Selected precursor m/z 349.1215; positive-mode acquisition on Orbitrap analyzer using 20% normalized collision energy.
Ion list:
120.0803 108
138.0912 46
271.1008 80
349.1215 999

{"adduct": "[M+H]+", "formula": "C17H20N2O4S", "smiles": "N(Cc1ncccc1CC)S(=O)(=O)c1cc(C(=O)O)cc(C)c1C", "name": "3-{[(3-ethylpyridin-2-yl)methyl]sulfamoyl}-4,5-dimethylbenzoic acid"}
